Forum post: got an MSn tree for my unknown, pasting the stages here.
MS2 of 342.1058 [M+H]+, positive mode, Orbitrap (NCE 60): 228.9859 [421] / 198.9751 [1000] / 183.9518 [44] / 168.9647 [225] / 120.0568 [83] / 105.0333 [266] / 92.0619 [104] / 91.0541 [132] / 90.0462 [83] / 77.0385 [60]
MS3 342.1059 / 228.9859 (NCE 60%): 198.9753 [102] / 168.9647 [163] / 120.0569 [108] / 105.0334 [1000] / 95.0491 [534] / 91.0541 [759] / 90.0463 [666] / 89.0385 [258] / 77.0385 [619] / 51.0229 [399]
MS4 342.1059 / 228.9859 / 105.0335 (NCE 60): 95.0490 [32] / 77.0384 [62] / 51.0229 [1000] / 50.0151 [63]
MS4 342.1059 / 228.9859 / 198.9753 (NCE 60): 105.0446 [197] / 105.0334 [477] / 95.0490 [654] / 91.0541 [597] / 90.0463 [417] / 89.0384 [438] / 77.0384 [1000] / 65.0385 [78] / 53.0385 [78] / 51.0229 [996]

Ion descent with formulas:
C16H25BrNO2+, minus C7H15N gives C9H10BrO2+, minus C2H5BrO gives C7H5O+
C16H25BrNO2+, minus C7H15N gives C9H10BrO2+, minus CH2O gives C8H8BrO+
{"formula": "C16H24BrNO2", "smiles": "C1CCCCCC1NCc1cc(Br)c(OC)cc1OC"}
